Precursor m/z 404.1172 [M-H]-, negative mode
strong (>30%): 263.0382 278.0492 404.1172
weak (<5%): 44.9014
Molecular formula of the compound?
C20H23NO6S
Elemental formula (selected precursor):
C20H22NO6S-
Peak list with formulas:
278.0492 C13H12NO4S-; 263.0382 C13H11O4S-
Hydrogen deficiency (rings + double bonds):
10
Translate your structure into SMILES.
COc1ccccc1Oc1ccc(S(=O)(=O)NC2(C(=O)O)CCCCC2)cc1
MS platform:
Orbitrap ID-X
CE:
20% (normalized)
